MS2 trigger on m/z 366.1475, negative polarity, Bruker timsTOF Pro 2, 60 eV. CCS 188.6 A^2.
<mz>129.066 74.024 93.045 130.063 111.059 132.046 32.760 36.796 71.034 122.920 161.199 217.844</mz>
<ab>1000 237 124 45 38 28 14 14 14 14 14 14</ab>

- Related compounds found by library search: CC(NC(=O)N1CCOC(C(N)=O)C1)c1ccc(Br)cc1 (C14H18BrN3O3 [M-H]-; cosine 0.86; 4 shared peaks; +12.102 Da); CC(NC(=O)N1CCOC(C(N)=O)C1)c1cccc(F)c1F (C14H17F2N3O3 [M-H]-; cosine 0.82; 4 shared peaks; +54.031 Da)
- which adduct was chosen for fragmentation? [M+HCOO]-
- Formulas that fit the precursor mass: C17H24NO3P (-0.3 ppm), C16H20FN3O3 (+1.3 ppm), C13H21F2N3O4 (-2.2 ppm), C9H17F2N9O2 (+6.1 ppm); 33 CHNOPSFCl formulas within 10 ppm
- Which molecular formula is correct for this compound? C16H20FN3O3
- Elemental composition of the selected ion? C17H21FN3O5-
- Assign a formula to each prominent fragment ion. 130.063 C4H8N3O2-, 129.066 C5H9N2O2-, 93.045 C5H5N2-, 74.024 C2H4NO2-
- Functional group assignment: amide; urea; benzene ring; morpholine; aryl fluoride
- Inferred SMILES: NC(=O)C1CN(C(=O)NC2CC(c3cccc(F)c3)C2)CCO1
